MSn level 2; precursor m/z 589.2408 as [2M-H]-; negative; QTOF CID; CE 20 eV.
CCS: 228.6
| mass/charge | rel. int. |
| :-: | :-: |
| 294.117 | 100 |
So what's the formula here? C15H21NO3S.
